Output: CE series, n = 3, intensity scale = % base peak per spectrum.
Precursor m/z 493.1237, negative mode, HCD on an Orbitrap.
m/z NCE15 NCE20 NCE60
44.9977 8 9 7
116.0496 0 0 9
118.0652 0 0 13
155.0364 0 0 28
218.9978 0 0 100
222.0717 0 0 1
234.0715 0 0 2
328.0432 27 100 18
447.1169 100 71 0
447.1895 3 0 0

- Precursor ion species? [M+HCOO]-
- Best-fit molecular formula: C25H21FN2O3S
- Molecular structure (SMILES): O=C(CS(=O)(=O)c1cn(Cc2ccc(F)cc2)c2ccccc12)N1CCc2ccccc21
